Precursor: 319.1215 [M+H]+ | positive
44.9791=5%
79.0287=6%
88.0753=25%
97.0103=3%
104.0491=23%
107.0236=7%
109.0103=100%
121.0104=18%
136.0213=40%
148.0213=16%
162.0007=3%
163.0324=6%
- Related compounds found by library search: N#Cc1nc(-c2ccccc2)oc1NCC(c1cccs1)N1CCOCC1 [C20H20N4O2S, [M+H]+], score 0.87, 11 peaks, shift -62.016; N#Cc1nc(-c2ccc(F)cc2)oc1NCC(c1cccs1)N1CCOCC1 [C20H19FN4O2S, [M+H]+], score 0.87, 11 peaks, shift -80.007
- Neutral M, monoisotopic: 318.1150
- Formula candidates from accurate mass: C12H22ClF3N2S (-0.7 ppm), C12H16F2N4O4 (+0.8 ppm), C15H18N4O2S (-2.6 ppm), C16H24Cl2O2 (-3.5 ppm); 29 CHNOPSFCl formulas within 5 ppm
- What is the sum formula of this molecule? C15H18N4O2S
- What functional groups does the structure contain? tertiary amine, nitrile, morpholine, thiophene
- What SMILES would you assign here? Cc1nc(C#N)c(NCC(c2cccs2)N2CCOCC2)o1
- Instrument: Orbitrap ID-X
- CE: 60% (normalized)
